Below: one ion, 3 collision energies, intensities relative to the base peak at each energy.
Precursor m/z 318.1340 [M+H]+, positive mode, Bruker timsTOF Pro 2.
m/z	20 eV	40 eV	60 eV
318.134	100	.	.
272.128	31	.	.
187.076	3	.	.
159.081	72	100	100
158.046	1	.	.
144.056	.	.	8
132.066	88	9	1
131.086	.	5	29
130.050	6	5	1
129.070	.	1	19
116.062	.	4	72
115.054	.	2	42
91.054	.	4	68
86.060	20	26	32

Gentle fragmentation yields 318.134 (C17H20NO5+) as the main ion, while stronger fragmentation makes 159.081 (C11H11O+) the main ion.
FORMULA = C17H19NO5
SMILES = Cc1ccc2c(CC(=O)N3CCOC(C(=O)O)C3)coc2c1C
